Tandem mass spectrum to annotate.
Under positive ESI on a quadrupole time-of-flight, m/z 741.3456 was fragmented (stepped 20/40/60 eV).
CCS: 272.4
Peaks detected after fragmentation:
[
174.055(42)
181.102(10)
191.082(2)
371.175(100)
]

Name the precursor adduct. [2M+H]+. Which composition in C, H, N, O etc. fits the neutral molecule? C24H22N2O2. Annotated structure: O=C1CCc2cc(C(=O)NCC(c3ccccc3)c3ccccc3)ccc2N1.
